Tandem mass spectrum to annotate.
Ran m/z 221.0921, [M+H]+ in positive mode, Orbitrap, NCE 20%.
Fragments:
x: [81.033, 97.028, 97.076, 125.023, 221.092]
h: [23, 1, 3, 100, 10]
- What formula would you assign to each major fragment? 125.023 C6H5O3+, 97.076 C5H9N2+, 81.033 C5H5O+
- Mass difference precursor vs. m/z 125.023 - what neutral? C5H8N2
- What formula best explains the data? C11H12N2O3
- Degrees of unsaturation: 7
- 2D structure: c1(C)cc(C)n(Cc2ccc(C(=O)O)o2)n1
